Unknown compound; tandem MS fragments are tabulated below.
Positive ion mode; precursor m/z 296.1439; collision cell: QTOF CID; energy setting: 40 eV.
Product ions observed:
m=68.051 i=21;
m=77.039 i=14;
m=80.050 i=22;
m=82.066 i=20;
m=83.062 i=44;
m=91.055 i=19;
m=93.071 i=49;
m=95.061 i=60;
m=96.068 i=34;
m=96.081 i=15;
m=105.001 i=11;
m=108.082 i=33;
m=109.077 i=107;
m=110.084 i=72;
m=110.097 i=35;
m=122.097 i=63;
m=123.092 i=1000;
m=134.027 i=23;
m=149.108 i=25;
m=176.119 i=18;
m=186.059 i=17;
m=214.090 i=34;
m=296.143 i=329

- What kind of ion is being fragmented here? [M+H]+
- What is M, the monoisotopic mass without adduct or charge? 295.1354
- Formula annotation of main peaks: 123.092 C7H11N2+, 110.084 C6H10N2+, 109.077 C6H9N2+, 95.061 C5H7N2+, 93.071 C7H9+
- Provide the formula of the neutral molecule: C14H21N3O2S
- Annotation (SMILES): Cn1nccc1C1CC2CCC(C1)N2S(=O)(=O)C1CC1
- Name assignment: 8-(cyclopropanesulfonyl)-3-(1-methyl-1H-pyrazol-5-yl)-8-azabicyclo[3.2.1]octane
